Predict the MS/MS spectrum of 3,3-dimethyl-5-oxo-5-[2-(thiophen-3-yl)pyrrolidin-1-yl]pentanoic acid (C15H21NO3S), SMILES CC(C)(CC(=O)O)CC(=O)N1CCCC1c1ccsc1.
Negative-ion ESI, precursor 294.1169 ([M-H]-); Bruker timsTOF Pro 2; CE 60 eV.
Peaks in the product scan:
[82.996:100] [C4H3S-], [124.023:63] [C6H6NS-], [152.055:26] [C8H10NS-], [123.027:16] [C7H7S-], [97.065:12] [C6H9O-], [122.019:9] [C7H6S-], [158.062:7] [C10H8NO-], [150.037:3], [121.012:3] [C7H5S-], [151.042:3], [138.036:2], [97.012:2] [C5H5S-], [81.033:2] [C5H5O-]
